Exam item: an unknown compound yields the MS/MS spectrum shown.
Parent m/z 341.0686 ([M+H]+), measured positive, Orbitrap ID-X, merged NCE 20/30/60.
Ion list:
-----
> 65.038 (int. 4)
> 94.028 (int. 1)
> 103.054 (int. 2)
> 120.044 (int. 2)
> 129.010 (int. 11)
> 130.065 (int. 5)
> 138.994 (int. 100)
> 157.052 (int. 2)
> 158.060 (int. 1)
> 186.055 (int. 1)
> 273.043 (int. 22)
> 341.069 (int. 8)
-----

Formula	C18H13ClN2O3
Smiles	O=C(c1cccc(Cl)c1)N1N=C(c2ccco2)CC1c1ccco1
